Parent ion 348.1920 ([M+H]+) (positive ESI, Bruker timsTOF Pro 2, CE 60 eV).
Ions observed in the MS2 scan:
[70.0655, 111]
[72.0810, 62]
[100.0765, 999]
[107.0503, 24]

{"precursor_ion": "C18H26N3O4+", "fragments": "100.0765 C5H10NO+, 72.0810 C4H10N+, 70.0655 C4H8N+", "diagnostic_ions": "100.0765 = methylene-morpholinium", "formula": "C18H25N3O4", "smiles": "O=C(Cc1ccccc1O)N1CCN(C(=O)CN2CCOCC2)CC1"}
